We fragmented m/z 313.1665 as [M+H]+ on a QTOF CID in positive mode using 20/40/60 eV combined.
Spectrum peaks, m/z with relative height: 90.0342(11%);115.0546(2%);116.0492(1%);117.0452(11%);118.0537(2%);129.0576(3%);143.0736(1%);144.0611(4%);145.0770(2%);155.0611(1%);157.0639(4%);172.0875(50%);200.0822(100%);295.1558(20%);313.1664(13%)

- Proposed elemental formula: C17H20N4O2
- Translate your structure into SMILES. CCc1nc(-c2ccc(C(=O)N3CC(O)C4(CC4)C3)cc2)n[nH]1
